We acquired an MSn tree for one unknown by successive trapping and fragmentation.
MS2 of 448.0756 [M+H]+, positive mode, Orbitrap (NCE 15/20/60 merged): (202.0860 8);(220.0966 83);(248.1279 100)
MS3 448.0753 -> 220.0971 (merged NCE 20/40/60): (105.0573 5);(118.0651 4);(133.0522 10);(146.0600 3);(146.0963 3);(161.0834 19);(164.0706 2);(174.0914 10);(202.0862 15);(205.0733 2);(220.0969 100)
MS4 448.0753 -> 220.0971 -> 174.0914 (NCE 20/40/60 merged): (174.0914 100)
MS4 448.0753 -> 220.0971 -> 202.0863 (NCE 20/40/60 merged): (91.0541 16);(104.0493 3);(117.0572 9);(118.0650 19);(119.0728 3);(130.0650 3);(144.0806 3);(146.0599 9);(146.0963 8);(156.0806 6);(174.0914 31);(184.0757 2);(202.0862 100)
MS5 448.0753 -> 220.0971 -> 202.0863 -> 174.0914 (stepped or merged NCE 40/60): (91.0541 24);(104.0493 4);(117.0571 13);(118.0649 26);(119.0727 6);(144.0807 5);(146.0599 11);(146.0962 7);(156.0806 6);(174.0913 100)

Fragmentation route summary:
C21H23BrNO5+ -(C9H9BrO2)-> C12H14NO3+ -(CH2O2)-> C11H12NO+
C21H23BrNO5+ -(C9H9BrO2)-> C12H14NO3+ -(H2O)-> C12H12NO2+ -(CO)-> C11H12NO+
{"formula": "C21H22BrNO5", "smiles": "CCOC(=O)C1=C(CC)NC2=C(C(=O)CCC2)C1c1cc2c(cc1Br)OCO2"}
